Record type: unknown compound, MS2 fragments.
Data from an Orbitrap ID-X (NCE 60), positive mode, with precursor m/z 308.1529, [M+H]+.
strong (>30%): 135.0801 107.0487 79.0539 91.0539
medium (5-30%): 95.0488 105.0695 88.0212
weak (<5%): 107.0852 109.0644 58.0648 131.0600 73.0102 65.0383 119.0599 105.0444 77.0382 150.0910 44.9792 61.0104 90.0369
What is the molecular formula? C14H21N5OS. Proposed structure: CCOc1cccc(CNCCCSc2nnnn2C)c1.
